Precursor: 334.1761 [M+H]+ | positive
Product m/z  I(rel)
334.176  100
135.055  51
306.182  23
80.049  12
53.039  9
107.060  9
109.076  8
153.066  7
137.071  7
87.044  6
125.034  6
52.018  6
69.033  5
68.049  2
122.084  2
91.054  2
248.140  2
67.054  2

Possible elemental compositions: C17H23N3O4 (-0.1 ppm), C13H27F3NO3P (+2.3 ppm), C12H26F3N3O2S (-2.9 ppm), C18H24FN3S (+4.0 ppm); 17 CHNOPSFCl formulas within 5 ppm
Provide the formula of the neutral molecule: C17H23N3O4
MS2 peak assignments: 306.182 C16H24N3O3+; 135.055 C7H7N2O+; 107.060 C6H7N2+; 80.049 C5H6N+; 53.039 C4H5+
Structure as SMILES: O=C(O)C1CCC(C2CCN(C(=O)c3cnc4n3CCC4)CC2)O1
Instrument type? Orbitrap ID-X, MSn scans merged into one pseudo-MS2
Energy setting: stepped or merged NCE 20/40/60
